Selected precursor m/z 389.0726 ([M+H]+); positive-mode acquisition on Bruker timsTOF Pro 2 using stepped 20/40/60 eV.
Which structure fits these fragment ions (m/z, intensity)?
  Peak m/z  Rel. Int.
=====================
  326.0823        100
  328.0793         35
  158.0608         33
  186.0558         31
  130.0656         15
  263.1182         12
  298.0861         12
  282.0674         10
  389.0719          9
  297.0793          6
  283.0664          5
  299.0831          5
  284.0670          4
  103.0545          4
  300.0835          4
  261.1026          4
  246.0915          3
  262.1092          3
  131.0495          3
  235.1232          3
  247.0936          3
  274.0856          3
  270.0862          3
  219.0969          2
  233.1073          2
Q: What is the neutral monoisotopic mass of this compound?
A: 388.0648
Q: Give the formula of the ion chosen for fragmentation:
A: C19H18ClN2O3S+
Q: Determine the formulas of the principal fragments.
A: 297.0793 C17H14ClN2O+; 263.1182 C17H15N2O+; 262.1092 C17H14N2O+; 261.1026 C17H13N2O+; 186.0558 C11H8NO2+; 158.0608 C10H8NO+; 130.0656 C9H8N+
Q: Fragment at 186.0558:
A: C11H8NO2+
Q: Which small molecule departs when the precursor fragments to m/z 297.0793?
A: C2H4O2S
Q: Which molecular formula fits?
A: C19H17ClN2O3S
Q: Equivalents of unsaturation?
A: 12
Q: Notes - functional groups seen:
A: amide; benzene ring; pyridine; furan; aryl chloride
Q: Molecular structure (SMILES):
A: Cc1nc(-c2ccco2)ccc1C(=O)Nc1ccc(Cl)c(CS(C)=O)c1
